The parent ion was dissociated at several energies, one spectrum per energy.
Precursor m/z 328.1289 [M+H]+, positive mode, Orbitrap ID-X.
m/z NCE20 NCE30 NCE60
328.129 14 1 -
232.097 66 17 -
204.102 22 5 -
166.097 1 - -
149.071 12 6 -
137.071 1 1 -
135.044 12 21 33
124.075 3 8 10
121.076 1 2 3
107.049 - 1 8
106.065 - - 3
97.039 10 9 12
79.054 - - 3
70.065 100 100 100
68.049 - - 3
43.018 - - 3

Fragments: 232.097 C13H14NO3+; 204.102 C12H14NO2+; 149.071 C8H9N2O+; 135.044 C8H7O2+; 97.039 C4H5N2O+; 70.065 C4H8N+
Formula: C17H17N3O4
Smiles: O=C(C1COc2ccccc2O1)N1CCC(Oc2cccnn2)C1
